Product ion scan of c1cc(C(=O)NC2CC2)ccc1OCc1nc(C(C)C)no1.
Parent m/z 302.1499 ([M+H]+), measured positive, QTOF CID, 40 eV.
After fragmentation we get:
121.029;100
203.046;28
83.025;25
93.034;8
145.040;5
125.072;4
245.092;2
CCS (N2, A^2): 180.9
